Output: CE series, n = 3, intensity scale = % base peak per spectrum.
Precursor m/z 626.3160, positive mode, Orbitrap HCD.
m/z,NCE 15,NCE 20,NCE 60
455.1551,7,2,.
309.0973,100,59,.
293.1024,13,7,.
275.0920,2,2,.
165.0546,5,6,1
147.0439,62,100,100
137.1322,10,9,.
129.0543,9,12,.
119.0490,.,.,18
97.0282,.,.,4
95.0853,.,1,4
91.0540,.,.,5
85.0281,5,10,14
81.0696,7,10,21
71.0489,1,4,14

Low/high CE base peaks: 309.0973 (C15H17O7+) / 147.0439 (C9H7O2+).
Which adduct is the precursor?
[M+NH4]+
Best-fit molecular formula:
C31H44O12
Compound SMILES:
CC(C)=CCCC(C)=CCOC1OC(CO)C(OC(=O)C=Cc2ccc(O)cc2)C(OC2OC(C)C(O)C(O)C2O)C1O
Known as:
ligurobustoside C
Which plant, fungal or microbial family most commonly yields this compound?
Oleaceae
